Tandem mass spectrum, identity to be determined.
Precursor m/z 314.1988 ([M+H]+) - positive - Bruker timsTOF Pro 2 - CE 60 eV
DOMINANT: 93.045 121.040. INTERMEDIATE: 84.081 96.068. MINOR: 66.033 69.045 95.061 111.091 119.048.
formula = C17H23N5O
smiles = Cc1ncncc1C(=O)N1CCCC(n2ccnc2C(C)C)C1
